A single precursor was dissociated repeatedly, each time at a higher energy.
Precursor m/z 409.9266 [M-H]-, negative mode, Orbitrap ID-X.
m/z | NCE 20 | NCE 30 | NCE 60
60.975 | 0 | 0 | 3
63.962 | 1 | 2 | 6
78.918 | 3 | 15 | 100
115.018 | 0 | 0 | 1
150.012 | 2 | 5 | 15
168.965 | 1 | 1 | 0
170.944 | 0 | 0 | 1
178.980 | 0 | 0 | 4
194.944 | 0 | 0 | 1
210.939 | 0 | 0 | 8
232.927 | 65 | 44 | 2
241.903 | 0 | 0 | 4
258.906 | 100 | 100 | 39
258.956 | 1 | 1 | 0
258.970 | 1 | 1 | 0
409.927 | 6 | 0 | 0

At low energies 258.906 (C8H4BrO3S-) dominates the spectrum; 78.918 (Br-) does so at high energies.
FORMULA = C14H10BrN3O3S2
SMILES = O=C(CS(=O)(=O)c1ccc(Br)cc1)Nc1cccc2nsnc12
